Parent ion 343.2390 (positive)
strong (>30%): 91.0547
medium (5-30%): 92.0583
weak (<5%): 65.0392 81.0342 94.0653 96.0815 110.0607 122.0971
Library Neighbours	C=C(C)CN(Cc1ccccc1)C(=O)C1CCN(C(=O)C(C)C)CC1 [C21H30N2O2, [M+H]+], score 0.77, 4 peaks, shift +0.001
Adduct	[M+H]+
Formula	C21H30N2O2
Fragments	96.0815 C6H10N+; 91.0547 C7H7+
Diagnostic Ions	91.0547 = benzyl/tropylium
Rdbe	8
Smiles	COCC1(C(=O)N2CCC3C(CCCN3Cc3ccccc3)C2)CC1
Name	1-benzyl-6-[1-(methoxymethyl)cyclopropanecarbonyl]-decahydro-1,6-naphthyridine
Instrument	Bruker timsTOF Pro 2
Collision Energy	60 eV
